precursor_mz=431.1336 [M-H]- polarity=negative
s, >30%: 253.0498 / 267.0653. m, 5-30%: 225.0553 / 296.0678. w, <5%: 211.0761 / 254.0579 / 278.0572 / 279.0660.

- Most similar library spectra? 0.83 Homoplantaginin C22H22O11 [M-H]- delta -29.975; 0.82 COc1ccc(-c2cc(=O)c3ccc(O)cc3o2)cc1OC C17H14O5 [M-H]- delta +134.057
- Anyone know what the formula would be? C22H24O9
- Determine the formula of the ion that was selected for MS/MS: C22H23O9-
- MS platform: Orbitrap ID-X
- Energy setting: NCE 60
